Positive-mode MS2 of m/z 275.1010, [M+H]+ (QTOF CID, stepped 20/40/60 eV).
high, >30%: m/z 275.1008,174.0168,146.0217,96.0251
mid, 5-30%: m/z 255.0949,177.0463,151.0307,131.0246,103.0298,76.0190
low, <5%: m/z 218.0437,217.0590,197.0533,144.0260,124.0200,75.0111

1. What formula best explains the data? C12H13F3N2O2
2. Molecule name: 3-methyl-4-[2-(trifluoromethyl)pyridine-3-carbonyl]morpholine
3. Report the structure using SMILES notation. CC1COCCN1C(=O)c1cccnc1C(F)(F)F
